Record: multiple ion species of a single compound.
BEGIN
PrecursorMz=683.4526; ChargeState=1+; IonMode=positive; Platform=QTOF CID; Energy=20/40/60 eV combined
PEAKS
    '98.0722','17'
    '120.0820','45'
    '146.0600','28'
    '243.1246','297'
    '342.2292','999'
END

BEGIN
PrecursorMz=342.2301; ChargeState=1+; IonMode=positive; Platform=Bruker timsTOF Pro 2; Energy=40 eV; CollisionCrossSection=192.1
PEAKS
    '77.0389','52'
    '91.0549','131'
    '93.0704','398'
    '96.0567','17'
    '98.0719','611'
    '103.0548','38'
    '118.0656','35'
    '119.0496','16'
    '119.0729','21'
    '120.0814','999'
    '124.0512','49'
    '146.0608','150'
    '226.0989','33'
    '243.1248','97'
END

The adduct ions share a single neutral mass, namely 341.2227 from 683.4526 as [2M+H]+, 341.2228 from 342.2301 as [M+H]+.
What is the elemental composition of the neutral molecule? C19H27N5O
Annotate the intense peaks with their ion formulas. from the [M+H]+ precursor, 146.0608 C9H8NO+; 120.0814 C8H10N+; 98.0719 C4H8N3+; 93.0704 C7H9+; 91.0549 C7H7+
Translate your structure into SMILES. CC1CCCN(Cc2ccc(CNC(=O)Nc3cnn(C)c3)cc2)C1
